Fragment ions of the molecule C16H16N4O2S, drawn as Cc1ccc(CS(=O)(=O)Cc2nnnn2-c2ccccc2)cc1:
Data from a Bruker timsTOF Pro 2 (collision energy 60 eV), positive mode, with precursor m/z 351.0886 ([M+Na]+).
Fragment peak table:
77.039:338 79.051:41 79.054:264 103.050:41 103.056:121 104.049:44 105.070:999 131.063:40
